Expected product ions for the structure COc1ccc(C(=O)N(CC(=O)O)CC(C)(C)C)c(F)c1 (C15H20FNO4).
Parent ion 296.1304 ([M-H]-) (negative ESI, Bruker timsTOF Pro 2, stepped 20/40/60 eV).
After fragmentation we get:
m/z (Th)|rel. int.
75.0234|41
105.0344|128
117.0216|39
125.0405|129
146.0247|1000
160.0403|463
161.0481|539
163.0401|37
164.0153|38
217.1108|886
232.1343|733
296.1301|139
CCS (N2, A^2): 242.5
